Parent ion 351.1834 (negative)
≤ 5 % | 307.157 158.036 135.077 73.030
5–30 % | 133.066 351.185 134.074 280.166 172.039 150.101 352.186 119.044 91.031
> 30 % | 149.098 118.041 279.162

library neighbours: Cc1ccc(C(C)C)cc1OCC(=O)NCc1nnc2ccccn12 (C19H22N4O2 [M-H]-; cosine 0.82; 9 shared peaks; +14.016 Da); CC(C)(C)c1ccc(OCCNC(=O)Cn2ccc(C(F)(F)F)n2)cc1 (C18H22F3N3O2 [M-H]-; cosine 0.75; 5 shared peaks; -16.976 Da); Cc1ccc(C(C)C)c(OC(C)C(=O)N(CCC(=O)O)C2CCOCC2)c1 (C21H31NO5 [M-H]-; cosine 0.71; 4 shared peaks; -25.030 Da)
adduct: [M-H]-
neutral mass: 352.1899
formula: C20H24N4O2
fragments: 279.162 C17H19N4-; 149.098 C10H13O-; 134.074 C7H8N3-; 133.066 C9H9O-; 118.041 C6H4N3-
rdbe: 11
groups: amide, benzene ring, pyridine
smiles: n12ccccc1nnc2CNC(=O)C(C)Oc1cccc(C(C)(C)C)c1
instrument: Bruker timsTOF Pro 2
collision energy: stepped 20/40/60 eV
ccs: 184.5
